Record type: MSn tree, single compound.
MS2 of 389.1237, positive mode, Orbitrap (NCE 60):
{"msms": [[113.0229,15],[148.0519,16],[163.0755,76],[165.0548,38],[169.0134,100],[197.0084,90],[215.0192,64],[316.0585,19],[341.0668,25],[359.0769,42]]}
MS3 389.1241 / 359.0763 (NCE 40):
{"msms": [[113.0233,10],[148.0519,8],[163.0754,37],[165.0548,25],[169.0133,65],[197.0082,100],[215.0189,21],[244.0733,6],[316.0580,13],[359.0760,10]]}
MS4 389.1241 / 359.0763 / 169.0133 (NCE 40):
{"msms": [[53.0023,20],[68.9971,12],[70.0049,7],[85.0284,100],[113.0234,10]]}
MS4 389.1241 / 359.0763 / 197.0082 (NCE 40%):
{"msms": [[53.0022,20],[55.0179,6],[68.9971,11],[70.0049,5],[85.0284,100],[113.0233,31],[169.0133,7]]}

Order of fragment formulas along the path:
C20H21O8+, minus C2H6 gives C18H15O8+
1. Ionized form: [M+H]+
2. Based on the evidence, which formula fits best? C20H20O8
3. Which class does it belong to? O-methylated flavonoids
4. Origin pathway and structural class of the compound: Shikimates and Phenylpropanoids > Flavonoids
5. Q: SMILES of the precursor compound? COc1ccc(-c2cc(=O)c3c(O)c(OC)c(OC)c(OC)c3o2)cc1OC
6. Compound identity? Demethylnobiletin
